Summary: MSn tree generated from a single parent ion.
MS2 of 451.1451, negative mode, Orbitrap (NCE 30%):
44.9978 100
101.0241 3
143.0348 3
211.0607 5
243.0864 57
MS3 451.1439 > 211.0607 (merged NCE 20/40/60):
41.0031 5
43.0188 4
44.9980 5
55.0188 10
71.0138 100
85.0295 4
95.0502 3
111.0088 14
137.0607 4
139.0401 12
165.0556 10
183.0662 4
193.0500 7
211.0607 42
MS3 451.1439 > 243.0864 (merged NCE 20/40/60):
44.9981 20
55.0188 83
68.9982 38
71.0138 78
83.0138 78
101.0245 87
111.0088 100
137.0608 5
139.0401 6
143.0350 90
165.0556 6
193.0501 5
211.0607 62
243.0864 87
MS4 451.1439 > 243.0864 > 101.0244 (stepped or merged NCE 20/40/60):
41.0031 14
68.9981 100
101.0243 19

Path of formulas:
C18H27O13- -(C8H16O8)-> C10H11O5-
C18H27O13- -(C7H12O7)-> C11H15O6- -(C7H10O3)-> C4H5O3-
{"adduct": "[M+HCOO]-", "formula": "C17H26O11", "class": "Prenol lipids / Terpene glycosides", "smiles": "OC1C(O)C(CO)OC(OC2OC=C(C(=O)OC)C3C(O)C(O)C(C)C23)C1O", "name": "6beta-hydroxyloganin"}
